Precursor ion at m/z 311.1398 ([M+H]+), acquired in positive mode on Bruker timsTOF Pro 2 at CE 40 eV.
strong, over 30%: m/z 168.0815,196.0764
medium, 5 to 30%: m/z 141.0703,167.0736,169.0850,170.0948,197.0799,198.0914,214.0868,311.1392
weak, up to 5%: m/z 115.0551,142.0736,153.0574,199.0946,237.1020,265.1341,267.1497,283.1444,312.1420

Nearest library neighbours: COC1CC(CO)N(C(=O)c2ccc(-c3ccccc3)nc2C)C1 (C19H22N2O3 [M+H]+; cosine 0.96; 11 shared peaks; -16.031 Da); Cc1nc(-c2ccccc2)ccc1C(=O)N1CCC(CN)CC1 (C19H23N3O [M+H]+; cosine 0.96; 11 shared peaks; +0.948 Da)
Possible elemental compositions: C11H24ClN4O2P (-0.1 ppm), C18H18N2O3 (+2.5 ppm), C13H24F2N2S2 (-7.7 ppm); 39 CHNOPSFCl formulas within 10 ppm
Molecular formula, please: C18H18N2O3
Which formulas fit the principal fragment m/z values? 198.0914 C13H12NO+, 196.0764 C13H10NO+, 170.0948 C12H12N+, 168.0815 C12H10N+, 167.0736 C12H9N+
Please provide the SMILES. Cc1nc(-c2ccccc2)ccc1C(=O)N1CCCC1C(=O)O
Library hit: 1-(2-methyl-6-phenylpyridine-3-carbonyl)pyrrolidine-2-carboxylic acid
